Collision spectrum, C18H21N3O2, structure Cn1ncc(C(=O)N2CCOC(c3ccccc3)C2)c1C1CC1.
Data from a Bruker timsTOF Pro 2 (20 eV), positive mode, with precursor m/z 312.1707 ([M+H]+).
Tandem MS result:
121.0770 (0.09) | 149.0716 (1.00) | 190.0869 (0.02) | 225.1393 (0.21) | 312.1712 (0.70)
